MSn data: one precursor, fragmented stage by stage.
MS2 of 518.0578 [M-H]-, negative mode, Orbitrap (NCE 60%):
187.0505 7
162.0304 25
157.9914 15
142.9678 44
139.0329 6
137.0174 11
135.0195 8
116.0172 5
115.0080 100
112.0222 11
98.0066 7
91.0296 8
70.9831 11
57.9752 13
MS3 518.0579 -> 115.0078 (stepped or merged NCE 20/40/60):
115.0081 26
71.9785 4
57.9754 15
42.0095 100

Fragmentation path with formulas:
C16H20N7O7S3- -(C14H17N3O7S2)-> C2H3N4S-
Determine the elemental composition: C16H21N7O7S3. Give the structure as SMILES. COC1(NC(=O)CSCC(N)C(=O)O)C(=O)N2C(C(=O)O)=C(CSc3nnnn3C)CSC21. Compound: Cefminox.
